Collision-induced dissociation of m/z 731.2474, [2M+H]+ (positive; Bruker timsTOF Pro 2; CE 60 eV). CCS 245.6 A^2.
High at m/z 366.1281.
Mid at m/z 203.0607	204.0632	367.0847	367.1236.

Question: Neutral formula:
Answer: C17H20FN3O3S
